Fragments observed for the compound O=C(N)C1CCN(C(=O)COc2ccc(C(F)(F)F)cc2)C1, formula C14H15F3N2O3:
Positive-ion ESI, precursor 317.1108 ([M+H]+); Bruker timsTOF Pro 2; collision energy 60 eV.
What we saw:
68.050:2  70.066:6  95.030:5  98.061:3  110.061:2  112.076:3  125.021:2  127.036:22  145.027:100  147.041:4  173.032:4  175.036:3
Ion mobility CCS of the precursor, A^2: 172.3
